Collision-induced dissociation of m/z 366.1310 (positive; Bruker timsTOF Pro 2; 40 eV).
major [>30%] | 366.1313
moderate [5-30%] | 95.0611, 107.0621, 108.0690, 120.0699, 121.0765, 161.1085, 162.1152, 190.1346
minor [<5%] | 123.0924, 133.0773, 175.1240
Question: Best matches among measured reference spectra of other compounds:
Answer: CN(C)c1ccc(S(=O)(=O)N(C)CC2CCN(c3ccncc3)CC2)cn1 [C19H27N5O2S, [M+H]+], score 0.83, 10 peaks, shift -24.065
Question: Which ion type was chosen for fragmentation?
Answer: [M+H]+
Question: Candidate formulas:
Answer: C19H18F3NO3 (-0.4 ppm), C17H23N3O2S2 (+1.5 ppm), C12H23F3NO6P (+6.1 ppm), C18H24NO3PS (+6.2 ppm), C12H21FN5O5P (-7.4 ppm); 100 CHNOPSFCl formulas within 10 ppm
Question: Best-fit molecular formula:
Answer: C17H23N3O2S2
Question: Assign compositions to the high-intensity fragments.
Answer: 162.1152 C10H14N2+; 161.1085 C10H13N2+; 120.0699 C7H8N2+
Question: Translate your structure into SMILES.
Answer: Cc1cc(S(=O)(=O)NCC2CCN(c3ccncc3)CC2)sc1C
Question: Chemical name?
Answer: 4,5-dimethyl-N-{[1-(pyridin-4-yl)piperidin-4-yl]methyl}thiophene-2-sulfonamide
